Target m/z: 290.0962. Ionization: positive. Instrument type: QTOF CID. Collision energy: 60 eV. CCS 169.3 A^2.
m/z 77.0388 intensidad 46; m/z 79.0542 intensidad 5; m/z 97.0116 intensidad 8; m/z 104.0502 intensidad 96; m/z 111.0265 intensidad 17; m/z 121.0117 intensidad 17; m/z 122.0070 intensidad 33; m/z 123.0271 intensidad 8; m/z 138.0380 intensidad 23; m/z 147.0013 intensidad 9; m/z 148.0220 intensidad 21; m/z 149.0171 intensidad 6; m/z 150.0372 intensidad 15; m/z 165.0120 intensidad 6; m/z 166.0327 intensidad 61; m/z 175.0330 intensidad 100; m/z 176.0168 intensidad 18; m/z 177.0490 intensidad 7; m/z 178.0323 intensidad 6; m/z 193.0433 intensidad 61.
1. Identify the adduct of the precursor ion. [M+H]+
2. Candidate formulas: C14H15N3O2S (+1.5 ppm), C8H21Cl2N5S (-1.9 ppm), C12H17FNO4P (+3.5 ppm); 42 CHNOPSFCl formulas within 10 ppm
3. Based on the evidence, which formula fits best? C14H15N3O2S
4. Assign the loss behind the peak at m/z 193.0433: C5H7NO
5. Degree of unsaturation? 9
6. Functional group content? amide; thiophene; pyrimidine
7. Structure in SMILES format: C=CCNC(=O)COc1ncnc2sc3c(c12)CCC3
